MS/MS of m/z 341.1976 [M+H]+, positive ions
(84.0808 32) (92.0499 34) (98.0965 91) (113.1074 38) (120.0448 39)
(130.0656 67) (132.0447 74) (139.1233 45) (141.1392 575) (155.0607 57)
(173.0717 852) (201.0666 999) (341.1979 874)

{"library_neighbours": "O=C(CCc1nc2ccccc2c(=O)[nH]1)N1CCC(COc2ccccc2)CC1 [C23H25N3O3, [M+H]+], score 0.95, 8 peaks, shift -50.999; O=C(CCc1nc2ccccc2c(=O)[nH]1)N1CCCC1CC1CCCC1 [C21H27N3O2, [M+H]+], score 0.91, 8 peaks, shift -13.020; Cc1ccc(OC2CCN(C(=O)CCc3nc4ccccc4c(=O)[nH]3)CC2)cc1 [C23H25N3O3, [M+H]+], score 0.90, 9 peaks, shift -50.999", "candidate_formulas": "C19H24N4O2 (+1.2 ppm), C19H32OS2 (+2.5 ppm), C17H23F3N4 (+8.4 ppm); 38 CHNOPSFCl formulas within 10 ppm", "formula": "C19H24N4O2", "precursor_ion": "C19H25N4O2+", "smiles": "O=C(CCc1nc2ccccc2c(=O)[nH]1)N1CCCN2CCCC2C1", "instrument": "Bruker timsTOF Pro 2", "collision_energy": "stepped 20/40/60 eV", "ccs": "176.4"}
